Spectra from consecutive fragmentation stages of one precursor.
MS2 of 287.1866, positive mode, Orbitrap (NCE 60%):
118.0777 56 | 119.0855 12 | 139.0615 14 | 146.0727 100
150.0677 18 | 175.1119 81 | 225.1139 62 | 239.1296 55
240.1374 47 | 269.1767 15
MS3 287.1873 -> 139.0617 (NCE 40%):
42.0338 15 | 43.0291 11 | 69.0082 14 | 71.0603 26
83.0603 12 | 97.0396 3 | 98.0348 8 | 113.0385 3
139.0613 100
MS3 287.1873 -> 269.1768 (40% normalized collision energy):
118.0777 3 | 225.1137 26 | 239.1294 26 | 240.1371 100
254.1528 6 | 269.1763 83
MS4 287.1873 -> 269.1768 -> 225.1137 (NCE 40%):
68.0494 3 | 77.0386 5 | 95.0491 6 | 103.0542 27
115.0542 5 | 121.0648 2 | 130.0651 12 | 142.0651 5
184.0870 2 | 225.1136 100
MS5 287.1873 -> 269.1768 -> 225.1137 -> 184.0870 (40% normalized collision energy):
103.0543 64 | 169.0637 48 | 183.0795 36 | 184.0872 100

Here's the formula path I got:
C16H23N4O+ -(C11H16)-> C5H7N4O+
C16H23N4O+ -(H2O)-> C16H21N4+ -(C3H8)-> C13H13N4+ -(C2H3N)-> C11H10N3+
- Fragmented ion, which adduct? [M+H]+
- Proposed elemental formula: C16H22N4O
- What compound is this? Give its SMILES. CCC(C)(C)c1ccc(C(=O)Nc2nc(C)n(C)n2)cc1
